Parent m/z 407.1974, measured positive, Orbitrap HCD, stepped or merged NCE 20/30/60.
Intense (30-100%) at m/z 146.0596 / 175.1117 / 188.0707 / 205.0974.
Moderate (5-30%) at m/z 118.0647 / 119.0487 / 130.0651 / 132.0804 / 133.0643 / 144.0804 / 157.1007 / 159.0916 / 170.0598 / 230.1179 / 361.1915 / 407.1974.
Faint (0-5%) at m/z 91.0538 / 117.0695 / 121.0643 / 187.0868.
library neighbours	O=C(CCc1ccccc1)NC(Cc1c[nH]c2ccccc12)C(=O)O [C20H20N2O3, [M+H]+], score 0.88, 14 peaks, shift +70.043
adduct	[M+H]+
candidate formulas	C20H33F2O2PS (-1.4 ppm), C27H25F3 (-1.8 ppm), C24H26N2O4 (+2.1 ppm), C10H29ClFN10O2P (+4.0 ppm), C16H31ClN6O2S (-4.1 ppm); 54 CHNOPSFCl formulas within 5 ppm
formula	C24H26N2O4
fragments	205.0974 C11H13N2O2+; 188.0707 C11H10NO2+; 175.1117 C12H15O+
diagnostic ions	159.0916 = tryptophan immonium
class	Organic acids and derivatives > Carboxylic acids and derivatives
groups	carboxylic acid, amide, benzene ring, indole
smiles	CC1(C)CCc2cc(CC(=O)NC(Cc3c[nH]c4ccccc34)C(=O)O)ccc2O1
